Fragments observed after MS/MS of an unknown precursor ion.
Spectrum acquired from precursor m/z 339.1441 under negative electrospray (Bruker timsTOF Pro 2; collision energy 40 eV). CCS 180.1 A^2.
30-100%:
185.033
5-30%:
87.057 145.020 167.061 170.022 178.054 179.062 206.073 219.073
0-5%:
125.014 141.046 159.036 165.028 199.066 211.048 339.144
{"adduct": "[M-H]-", "neutral_mass": "340.1511", "fragments": "219.073 C12H9F2N2-; 185.033 C8H4F3N2-; 179.062 C12H7N2-", "formula": "C16H19F3N4O", "rdbe": "8", "smiles": "CNC(=O)CN1CCC(Nc2cc(C#N)ccc2C(F)(F)F)CC1"}
